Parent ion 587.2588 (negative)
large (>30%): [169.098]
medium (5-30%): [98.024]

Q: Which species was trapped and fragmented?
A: [2M-H]-
Q: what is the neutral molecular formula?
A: C13H18N4O4
Q: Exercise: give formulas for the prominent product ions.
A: 169.098 C8H13N2O2-, 98.024 C4H4NO2-
Q: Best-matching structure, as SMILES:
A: c1cc(NC(=O)C2CC(=O)N(C(C)C)C2)nn1CC(=O)O
Q: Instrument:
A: Bruker timsTOF Pro 2
Q: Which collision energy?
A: 60 eV
Q: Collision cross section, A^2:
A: 238.3
